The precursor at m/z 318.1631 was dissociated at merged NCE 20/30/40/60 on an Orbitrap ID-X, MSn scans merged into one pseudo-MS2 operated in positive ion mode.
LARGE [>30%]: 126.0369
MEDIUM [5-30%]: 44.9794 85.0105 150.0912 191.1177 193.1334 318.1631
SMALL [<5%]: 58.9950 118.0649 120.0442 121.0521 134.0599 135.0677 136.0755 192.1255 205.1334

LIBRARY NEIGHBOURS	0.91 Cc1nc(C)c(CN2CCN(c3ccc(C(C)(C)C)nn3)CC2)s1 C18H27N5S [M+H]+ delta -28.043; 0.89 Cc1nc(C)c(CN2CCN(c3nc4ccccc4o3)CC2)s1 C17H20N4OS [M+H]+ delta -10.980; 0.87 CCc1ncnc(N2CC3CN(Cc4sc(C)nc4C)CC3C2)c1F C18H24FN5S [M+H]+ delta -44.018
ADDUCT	[M+H]+
CANDIDATE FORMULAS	C17H23N3OS (-1.1 ppm), C11H26Cl2FN5 (+2.8 ppm), C13H26ClF2NO3 (-3.5 ppm), C10H20FN9S (+3.7 ppm), C14H24FN3O2S (-4.7 ppm); 15 CHNOPSFCl formulas within 5 ppm
FORMULA	C17H23N3OS
SMILES	COc1ccccc1N1CCN(Cc2sc(C)nc2C)CC1
